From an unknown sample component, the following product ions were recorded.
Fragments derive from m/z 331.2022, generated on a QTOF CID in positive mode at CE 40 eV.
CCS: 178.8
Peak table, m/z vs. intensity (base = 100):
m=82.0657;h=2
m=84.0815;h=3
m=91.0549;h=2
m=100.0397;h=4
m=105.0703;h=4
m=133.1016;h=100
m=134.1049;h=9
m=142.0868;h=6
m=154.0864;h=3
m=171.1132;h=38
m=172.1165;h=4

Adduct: [M+H]+
Formula: C19H26N2O3
Smiles: Cc1cc(C)c(CC(=O)N2CCC(CN3CCOC3=O)C2)c(C)c1
